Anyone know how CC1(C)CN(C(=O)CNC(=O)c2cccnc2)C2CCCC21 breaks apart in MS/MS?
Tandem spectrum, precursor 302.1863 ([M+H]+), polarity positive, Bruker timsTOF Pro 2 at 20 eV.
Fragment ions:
Dominant [> 30 %]: m/z 140.144 [C9H18N+],302.187 [C17H24N3O2+]
Intermediate [5–30 %]: m/z 135.056 [C7H7N2O+],163.051 [C8H7N2O2+],284.177 [C17H22N3O+]
Minor [≤ 5 %]: m/z 106.029 [C6H4NO+],180.139 [C11H18NO+]
Ion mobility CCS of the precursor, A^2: 186.1
